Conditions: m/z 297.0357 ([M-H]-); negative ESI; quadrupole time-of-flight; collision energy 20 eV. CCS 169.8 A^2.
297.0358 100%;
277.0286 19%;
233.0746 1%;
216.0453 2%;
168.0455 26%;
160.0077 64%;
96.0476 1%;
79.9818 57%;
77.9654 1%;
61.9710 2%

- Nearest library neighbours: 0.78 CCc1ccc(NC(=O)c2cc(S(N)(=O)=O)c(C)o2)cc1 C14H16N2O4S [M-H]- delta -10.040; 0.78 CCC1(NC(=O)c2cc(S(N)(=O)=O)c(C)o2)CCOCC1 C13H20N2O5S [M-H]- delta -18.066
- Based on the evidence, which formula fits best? C12H11FN2O4S
- Which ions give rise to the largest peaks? 277.0286 C12H9N2O4S-; 168.0455 C11H6NO-; 160.0077 C5H6NO3S-; 79.9818 H2NO2S-
- Determine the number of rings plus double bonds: 8
- Compound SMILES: Cc1oc(C(=O)Nc2ccccc2F)cc1S(N)(=O)=O
